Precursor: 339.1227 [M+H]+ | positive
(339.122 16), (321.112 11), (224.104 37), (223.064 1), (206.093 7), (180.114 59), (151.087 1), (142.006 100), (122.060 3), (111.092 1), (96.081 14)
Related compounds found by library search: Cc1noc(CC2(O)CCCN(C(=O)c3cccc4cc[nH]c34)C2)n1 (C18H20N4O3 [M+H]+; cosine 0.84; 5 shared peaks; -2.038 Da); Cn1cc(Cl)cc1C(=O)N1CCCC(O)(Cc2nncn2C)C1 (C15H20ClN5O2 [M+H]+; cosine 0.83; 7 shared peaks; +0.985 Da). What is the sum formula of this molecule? C15H19ClN4O3. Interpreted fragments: 321.112 C15H18ClN4O2+; 224.104 C10H14N3O3+; 206.093 C10H12N3O2+; 180.114 C9H14N3O+; 142.006 C6H5ClNO+; 122.060 C7H8NO+; 96.081 C6H10N+. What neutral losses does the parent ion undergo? H2O (water) to 321.112. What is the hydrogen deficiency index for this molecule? 8. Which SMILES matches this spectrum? Cc1noc(CC2(O)CCCN(C(=O)c3cc(Cl)cn3C)C2)n1. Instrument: Bruker timsTOF Pro 2. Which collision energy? 20 eV. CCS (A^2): 176.5.
